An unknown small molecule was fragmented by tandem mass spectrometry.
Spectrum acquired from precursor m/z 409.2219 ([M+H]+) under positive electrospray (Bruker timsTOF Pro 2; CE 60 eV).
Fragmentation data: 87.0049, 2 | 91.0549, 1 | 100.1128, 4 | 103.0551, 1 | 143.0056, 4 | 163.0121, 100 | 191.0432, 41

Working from [M+H]+: M = 409.2219 - 1.0073 = 408.2146 Da.
For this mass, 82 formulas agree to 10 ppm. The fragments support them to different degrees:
C18H28F4N4O2 -0.5 ppm, 100%
C23H31ClF2N2 +0.6 ppm, 100%
C17H29N8O2P -1.2 ppm, 100%
C21H27F3N4O +2.3 ppm, 100%
Tied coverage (C21H27F3N4O / C18H28F4N4O2). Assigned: C21H27F3N4O | +2.3 ppm | RDBE 9
The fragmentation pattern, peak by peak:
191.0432 C7H6F3N2O+, loss of C14H22N2
163.0121 C5H2F3N2O+, loss of C16H26N2
143.0056 C5HF2N2O+, loss of C16H27FN2
100.1128 C6H14N+, loss of C15H14F3N3O
Cleaved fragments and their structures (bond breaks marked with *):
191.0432 *C(=O)c1cn(CC)nc1C(F)(F)F
163.0121 *C(=O)c1cn(*)nc1C(F)(F)F
100.1128 *N1CCC(C)CC1
Formula C21H27F3N4O - structure c1cccc(C(CNC(=O)c2cn(CC)nc2C(F)(F)F)N2CCC(C)CC2)c1.
